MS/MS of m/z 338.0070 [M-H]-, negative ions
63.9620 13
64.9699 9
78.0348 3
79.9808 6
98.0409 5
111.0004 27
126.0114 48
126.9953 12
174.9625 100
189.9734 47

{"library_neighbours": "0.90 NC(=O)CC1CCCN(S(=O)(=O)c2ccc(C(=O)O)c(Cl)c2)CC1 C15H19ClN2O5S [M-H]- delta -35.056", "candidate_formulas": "C12H12ClF2NO4S (-0.3 ppm), C13H10NO8P (-0.4 ppm), C8H11ClFN7OS2 (+1.1 ppm), C14H3F2N7S (+1.2 ppm), C7H9F4N3O6S (-1.6 ppm); 58 CHNOPSFCl formulas within 5 ppm", "formula": "C12H12ClF2NO4S", "fragments": "189.9734 C6H5ClNO2S-; 174.9625 C6H4ClO2S-; 111.0004 C6H4Cl-", "smiles": "O=C(O)c1ccc(S(=O)(=O)NC2CCC(F)(F)C2)c(Cl)c1", "instrument": "Orbitrap ID-X", "collision_energy": "NCE 60%"}
